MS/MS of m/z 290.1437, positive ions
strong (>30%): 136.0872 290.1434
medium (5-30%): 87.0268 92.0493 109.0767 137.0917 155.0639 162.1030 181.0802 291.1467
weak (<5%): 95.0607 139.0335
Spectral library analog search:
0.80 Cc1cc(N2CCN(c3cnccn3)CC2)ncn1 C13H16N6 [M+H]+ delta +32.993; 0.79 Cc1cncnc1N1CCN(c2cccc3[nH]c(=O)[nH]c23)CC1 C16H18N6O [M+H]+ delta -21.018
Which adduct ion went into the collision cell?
[M+H]+
Formula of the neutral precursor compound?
C14H19N5S
What's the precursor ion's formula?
C14H20N5S+
Fragment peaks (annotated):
181.0802 C9H13N2S+, 155.0639 C7H11N2S+, 136.0872 C7H10N3+
What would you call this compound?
4-[4-(4,5-dimethyl-1,3-thiazol-2-yl)piperazin-1-yl]-6-methylpyrimidine
Write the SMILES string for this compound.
Cc1nc(N2CCN(c3cc(C)ncn3)CC2)sc1C
Instrument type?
Bruker timsTOF Pro 2
Energy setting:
stepped 20/40/60 eV
Collision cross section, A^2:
174.3
